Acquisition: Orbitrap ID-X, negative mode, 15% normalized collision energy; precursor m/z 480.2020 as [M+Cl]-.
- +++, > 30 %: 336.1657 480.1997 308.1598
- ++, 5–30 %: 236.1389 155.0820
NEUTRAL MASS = 445.2325
FORMULA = C22H31N5O5
PRECURSOR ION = C22H31ClN5O5-
FRAGMENTS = 155.0820 C7H11N2O2-
RDBE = 10
NAME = Z-Lvg-chn2
SMILES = CC(C)CC(NC(=O)OCc1ccccc1)C(=O)NC(C(=O)NCC(=O)C=[N+]=[N-])C(C)C
